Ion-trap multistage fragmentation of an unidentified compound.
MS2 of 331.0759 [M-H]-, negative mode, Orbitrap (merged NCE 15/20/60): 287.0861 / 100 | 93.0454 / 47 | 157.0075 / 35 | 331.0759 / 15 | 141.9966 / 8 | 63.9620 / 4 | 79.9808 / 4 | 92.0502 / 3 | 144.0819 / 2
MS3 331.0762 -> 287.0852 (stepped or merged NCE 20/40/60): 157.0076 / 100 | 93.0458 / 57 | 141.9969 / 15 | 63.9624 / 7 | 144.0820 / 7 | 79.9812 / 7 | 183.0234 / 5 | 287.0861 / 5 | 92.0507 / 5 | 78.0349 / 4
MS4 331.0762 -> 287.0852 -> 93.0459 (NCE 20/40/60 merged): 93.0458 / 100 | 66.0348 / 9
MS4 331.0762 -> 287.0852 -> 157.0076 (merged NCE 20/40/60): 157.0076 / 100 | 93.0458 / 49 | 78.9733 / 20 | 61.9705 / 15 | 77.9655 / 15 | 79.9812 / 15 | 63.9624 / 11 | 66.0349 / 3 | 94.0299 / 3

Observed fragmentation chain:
C16H15N2O4S- -(CO2)-> C15H15N2O2S- -(C10H10)-> C5H5N2O2S-
Molecular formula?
C16H16N2O4S
What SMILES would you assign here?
O=C(O)c1ncccc1S(=O)(=O)NC1CCc2ccccc2C1
